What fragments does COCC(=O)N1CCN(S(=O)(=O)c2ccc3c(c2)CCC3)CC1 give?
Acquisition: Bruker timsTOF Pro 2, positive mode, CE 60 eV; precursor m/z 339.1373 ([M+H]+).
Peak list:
68.0496 (13), 70.0653 (4), 82.0528 (5), 83.0604 (15), 84.0678 (4), 85.0771 (4), 91.0546 (56), 96.0684 (3), 97.0762 (26), 115.0543 (100), 117.0702 (69), 145.0759 (3)
Collision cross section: 179.1
